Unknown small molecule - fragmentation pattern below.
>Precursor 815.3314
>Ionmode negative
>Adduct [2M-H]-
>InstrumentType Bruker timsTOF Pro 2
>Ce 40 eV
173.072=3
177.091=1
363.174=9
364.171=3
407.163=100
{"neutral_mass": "408.1685", "precursor_ion": "C46H47N4O10-", "formula": "C23H24N2O5", "rdbe": "13", "groups": "carboxylic acid; amide; methoxy; benzene ring; indole", "smiles": "COc1cc2c(cc1OC)C(CC(=O)O)N(C(=O)c1cn(C)c3ccccc13)CC2"}
